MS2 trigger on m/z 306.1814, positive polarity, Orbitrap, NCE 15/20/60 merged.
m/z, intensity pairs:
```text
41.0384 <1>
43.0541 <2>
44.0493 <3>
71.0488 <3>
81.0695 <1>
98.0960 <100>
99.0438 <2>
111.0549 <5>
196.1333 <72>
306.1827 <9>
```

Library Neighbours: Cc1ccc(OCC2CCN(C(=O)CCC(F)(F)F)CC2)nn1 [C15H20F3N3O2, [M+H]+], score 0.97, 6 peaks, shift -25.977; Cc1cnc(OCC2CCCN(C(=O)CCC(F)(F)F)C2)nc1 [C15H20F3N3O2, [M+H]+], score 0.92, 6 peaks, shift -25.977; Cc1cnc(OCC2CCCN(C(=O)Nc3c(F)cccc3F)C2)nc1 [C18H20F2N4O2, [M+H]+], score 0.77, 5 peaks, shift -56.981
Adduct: [M+H]+
Formula: C16H23N3O3
Groups: amide, piperidine
Smiles: Cc1ccc(OCC2CCN(C(=O)C3CCOC3)CC2)nn1
